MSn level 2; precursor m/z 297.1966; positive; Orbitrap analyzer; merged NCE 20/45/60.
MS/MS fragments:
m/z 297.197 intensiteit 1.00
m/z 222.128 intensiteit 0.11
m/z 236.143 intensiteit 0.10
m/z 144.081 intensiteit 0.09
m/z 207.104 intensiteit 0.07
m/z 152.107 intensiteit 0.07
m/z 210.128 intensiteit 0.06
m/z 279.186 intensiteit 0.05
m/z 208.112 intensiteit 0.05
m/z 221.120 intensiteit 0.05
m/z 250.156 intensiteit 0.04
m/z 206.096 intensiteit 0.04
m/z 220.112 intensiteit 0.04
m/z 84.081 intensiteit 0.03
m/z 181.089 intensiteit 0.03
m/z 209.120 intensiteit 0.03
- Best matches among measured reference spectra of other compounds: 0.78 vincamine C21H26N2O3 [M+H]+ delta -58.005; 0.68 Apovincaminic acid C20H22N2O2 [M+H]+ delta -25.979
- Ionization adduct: [M+H]+
- Candidate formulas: C11H26ClFN6 (+0.6 ppm), C19H24N2O (+1.6 ppm), C11H28N4O3S (+3.8 ppm), C9H25FN8S (-4.6 ppm); 8 CHNOPSFCl formulas within 5 ppm
- Formula: C19H24N2O
- Write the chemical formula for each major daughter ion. 279.186 C19H23N2+, 236.143 C17H18N+, 222.128 C16H16N+, 210.128 C15H16N+, 208.112 C15H14N+, 207.104 C15H13N+, 152.107 C9H14NO+, 144.081 C10H10N+
- What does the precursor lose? H2O (water) to 279.186
- Chemical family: Alkaloids and derivatives / Eburnan-type alkaloids
- Natural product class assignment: Alkaloids; Tryptophan alkaloids; Aspidosperma type
- What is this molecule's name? 14-Isoeburnamine
- Which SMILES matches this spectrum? CCC12CCCN3CCc4c(n(c5ccccc45)C(O)C1)C32
- Anyone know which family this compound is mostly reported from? Apocynaceae
